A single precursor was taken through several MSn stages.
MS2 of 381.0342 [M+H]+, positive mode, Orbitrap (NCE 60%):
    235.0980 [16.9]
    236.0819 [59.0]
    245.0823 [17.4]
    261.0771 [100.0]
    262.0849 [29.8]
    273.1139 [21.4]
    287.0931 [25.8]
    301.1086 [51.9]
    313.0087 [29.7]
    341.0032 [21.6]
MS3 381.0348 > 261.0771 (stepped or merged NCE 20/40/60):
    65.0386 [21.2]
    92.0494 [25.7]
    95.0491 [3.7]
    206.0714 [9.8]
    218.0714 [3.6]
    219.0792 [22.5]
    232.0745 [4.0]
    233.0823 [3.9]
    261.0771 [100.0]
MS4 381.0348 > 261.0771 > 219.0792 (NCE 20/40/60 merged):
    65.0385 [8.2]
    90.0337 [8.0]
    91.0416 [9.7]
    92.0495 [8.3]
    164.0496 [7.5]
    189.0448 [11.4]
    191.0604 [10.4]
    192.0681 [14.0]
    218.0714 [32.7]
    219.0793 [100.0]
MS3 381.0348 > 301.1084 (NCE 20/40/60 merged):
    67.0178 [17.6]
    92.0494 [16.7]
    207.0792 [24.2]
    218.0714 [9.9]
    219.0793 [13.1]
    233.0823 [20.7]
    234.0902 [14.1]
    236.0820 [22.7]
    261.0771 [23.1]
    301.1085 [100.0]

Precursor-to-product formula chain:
C18H14BrN4O+ -(C3H5Br)-> C15H9N4O+ -(CNO)-> C14H9N3+
C18H14BrN4O+ -(BrH)-> C18H13N4O+
formula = C18H13BrN4O
smiles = CC#CC(=O)Nc1ccc2ncnc(Nc3cccc(Br)c3)c2c1
